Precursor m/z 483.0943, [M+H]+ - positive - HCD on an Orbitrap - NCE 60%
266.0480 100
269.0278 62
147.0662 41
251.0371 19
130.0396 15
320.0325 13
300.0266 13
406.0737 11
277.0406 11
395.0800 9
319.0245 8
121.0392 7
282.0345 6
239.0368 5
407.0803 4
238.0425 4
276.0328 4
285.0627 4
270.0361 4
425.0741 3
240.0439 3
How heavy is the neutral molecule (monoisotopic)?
482.0870
Empirical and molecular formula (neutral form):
C23H14ClF3N6O
Elemental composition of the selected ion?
C23H15ClF3N6O+
Annotate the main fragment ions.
395.0800 C22H12ClN6+, 319.0245 C16H7ClF3N2+, 285.0627 C16H8F3N2+, 266.0480 C15H9ClN3+, 251.0371 C15H8ClN2+, 239.0368 C14H8ClN2+, 147.0662 C7H7N4+, 130.0396 C7H4N3+
Connectivity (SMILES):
[O-][n+]1cccc(-c2nc3c(Cl)cccc3cc2C(Nc2ncnc3cccnc23)C(F)(F)F)c1
What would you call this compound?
Seletalisib
